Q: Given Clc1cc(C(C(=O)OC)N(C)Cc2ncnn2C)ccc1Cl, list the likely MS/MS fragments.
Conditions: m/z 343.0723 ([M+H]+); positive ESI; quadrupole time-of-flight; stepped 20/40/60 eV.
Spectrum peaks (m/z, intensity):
(96.056 0.03),(125.016 0.22),(158.977 0.06),(172.956 0.08),(182.013 0.03),(188.988 1.00),(216.982 0.28),(260.024 0.58),(283.052 0.07),(300.030 0.05),(343.073 0.12)
